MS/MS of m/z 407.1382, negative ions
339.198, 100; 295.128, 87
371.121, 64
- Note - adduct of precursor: [M-H]-
- Which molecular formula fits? C20H25ClN2O5
- Common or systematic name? Levamlodipine
- Write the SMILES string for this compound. CCOC(=O)C1=C(COCCN)NC(C)=C(C(=O)OC)C1c1ccccc1Cl
- Instrument: Orbitrap ID-X
- Collision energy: NCE 30%
